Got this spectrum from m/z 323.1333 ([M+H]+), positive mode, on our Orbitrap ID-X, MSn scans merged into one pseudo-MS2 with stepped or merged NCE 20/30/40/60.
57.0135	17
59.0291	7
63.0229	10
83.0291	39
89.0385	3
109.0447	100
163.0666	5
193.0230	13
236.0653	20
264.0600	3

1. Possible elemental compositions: C13H21F2N2O3P (+0.7 ppm), C15H19FN4OS (-1.0 ppm), C10H14N10O3 (+3.1 ppm); 26 CHNOPSFCl formulas within 5 ppm
2. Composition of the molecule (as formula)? C15H19FN4OS
3. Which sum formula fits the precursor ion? C15H20FN4OS+
4. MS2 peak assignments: 264.0600 C12H11FN3OS+, 236.0653 C11H11FN3S+, 193.0230 C9H6FN2S+, 109.0447 C7H6F+, 89.0385 C7H5+
5. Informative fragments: 109.0447 = fluorobenzyl
6. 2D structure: n1nc(Cc2ccc(F)cc2)sc1N(C)CC(=O)NC(C)C
